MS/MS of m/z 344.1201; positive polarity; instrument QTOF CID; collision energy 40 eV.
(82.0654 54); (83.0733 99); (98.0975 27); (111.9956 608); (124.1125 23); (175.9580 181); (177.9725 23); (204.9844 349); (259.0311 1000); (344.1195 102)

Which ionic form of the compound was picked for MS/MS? [M+H]+. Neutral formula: C15H22ClN3O2S. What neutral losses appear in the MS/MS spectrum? C5H11N (piperidine) to 259.0311. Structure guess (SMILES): N1(S(=O)(=O)c2cncc(Cl)c2)CCCC(N2CCCCC2)C1.
